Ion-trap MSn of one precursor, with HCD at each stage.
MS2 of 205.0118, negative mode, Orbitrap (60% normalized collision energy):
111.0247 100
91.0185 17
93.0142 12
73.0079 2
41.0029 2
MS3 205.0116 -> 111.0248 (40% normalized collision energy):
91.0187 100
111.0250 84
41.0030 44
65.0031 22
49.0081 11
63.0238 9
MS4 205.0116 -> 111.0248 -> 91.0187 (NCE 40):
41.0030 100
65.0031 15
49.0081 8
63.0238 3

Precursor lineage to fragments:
C8H4F3O3- -(C2F2O2)-> C6H4FO- -(FH)-> C6H3O-
Q: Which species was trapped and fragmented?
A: [M-H]-
Q: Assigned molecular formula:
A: C8H5F3O3
Q: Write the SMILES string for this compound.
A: O=C(O)c1c(F)cccc1OC(F)F
Q: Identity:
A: 2-(difluoromethoxy)-6-fluorobenzoic acid
